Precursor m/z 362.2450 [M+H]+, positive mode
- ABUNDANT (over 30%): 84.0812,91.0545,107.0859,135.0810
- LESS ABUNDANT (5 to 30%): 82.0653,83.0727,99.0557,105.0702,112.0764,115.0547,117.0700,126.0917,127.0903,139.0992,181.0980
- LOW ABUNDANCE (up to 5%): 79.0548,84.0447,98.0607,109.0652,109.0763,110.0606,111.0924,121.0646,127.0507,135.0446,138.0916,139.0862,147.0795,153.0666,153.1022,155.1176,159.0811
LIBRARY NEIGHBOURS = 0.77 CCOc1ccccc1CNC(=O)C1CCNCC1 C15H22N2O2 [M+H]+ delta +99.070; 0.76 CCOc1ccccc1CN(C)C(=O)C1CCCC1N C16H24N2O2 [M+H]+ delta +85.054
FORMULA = C20H31N3O3
SMILES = Cc1cccc(OC(C)C(=O)NC2CCN(C(=O)NC(C)(C)C)CC2)c1
INSTRUMENT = Bruker timsTOF Pro 2
COLLISION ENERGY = 60 eV
